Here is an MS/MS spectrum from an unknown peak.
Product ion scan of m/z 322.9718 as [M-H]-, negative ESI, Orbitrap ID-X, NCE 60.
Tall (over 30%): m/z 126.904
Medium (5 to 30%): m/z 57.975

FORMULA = C9H13IN2OS
RDBE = 4
GROUPS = thioether, pyrimidine
SMILES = CCCCSc1nc(=O)c(I)c(C)[nH]1
NAME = 2-(butylsulfanyl)-5-iodo-6-methyl-4-pyrimidinol
